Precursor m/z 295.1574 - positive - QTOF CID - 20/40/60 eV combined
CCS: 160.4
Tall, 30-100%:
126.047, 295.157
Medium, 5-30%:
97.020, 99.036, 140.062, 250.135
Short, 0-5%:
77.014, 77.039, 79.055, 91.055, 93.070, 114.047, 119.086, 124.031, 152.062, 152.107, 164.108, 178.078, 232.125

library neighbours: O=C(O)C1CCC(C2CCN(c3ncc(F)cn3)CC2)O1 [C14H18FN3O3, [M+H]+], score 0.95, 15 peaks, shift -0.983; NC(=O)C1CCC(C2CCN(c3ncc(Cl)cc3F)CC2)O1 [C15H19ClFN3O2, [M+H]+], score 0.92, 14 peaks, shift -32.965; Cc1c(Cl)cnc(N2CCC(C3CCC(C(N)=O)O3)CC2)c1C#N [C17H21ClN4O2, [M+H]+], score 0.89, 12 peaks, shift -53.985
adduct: [M+H]+
formula: C14H19FN4O2
name: (2R,5S)-5-[1-(5-fluoropyrimidin-2-yl)piperidin-4-yl]oxolane-2-carboxamide
smiles: NC(=O)C1CCC(C2CCN(c3ncc(F)cn3)CC2)O1
